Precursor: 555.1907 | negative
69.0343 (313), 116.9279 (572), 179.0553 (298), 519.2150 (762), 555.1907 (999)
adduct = [M+Cl]-
formula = C28H37ClO7
class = Lipids and lipid-like molecules > Steroids and steroid derivatives > Pregnane steroids
smiles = CCC(=O)OCC(=O)C1(OC(=O)CC)C(C)CC2C3CCC4=CC(=O)C=CC4(C)C3(Cl)C(O)CC21C
name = Beclomethasone dipropionate
instrument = Orbitrap ID-X
collision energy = merged NCE 15/20/60
